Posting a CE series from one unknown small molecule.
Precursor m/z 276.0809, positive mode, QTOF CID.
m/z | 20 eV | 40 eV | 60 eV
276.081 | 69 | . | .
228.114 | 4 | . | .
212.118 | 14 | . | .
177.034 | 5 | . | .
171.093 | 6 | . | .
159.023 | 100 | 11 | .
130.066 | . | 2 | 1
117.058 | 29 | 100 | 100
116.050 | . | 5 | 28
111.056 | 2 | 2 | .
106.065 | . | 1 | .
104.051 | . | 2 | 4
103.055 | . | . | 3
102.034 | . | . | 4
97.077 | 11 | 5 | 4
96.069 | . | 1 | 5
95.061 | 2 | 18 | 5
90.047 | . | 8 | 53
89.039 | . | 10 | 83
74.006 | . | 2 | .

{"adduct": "[M+H]+", "formula": "C13H13N3O2S", "smiles": "C#Cc1cccc(NS(=O)(=O)c2cn(C)c(C)n2)c1"}
